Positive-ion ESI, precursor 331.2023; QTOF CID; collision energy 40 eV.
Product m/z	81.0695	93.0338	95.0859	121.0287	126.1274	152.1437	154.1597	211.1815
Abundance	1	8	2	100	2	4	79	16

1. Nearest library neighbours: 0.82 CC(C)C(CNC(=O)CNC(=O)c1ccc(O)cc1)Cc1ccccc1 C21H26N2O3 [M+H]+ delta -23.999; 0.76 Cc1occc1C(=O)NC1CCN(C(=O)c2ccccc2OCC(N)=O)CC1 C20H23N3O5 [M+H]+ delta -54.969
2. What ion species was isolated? [M+H]+
3. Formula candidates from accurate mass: C16H27FN2O4 (-1.4 ppm), C10H28FN6O3P (+1.7 ppm), C19H26N2O3 (+2.1 ppm), C19H26F4 (-6.2 ppm); 25 CHNOPSFCl formulas within 10 ppm
4. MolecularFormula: C19H26N2O3
5. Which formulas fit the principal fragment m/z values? 211.1815 C12H23N2O+; 154.1597 C10H20N+; 121.0287 C7H5O2+
6. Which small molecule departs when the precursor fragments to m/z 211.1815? C7H4O2
7. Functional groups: amide, phenol, benzene ring
8. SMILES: O=C(NCC(=O)N1CCCC(C2CCC2)CC1)c1ccc(O)cc1
